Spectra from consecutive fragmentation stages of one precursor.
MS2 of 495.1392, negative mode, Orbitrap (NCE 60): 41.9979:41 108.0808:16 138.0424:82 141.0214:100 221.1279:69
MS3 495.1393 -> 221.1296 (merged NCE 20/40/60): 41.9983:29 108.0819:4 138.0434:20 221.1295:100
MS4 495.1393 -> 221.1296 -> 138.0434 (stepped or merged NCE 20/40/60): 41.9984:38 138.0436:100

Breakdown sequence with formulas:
C23H29Cl2N4O2S- -(C11H12Cl2N2S)-> C12H17N2O2- -(C6H11)-> C6H6N2O2-
- Adduct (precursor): [M+Cl]-
- From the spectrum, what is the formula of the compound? C23H29ClN4O2S
- Tentative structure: Cc1ncc(Cl)cc1NCc1ccc(C(=O)NC(CC2CCCC2)C(=O)NC2CC2)s1
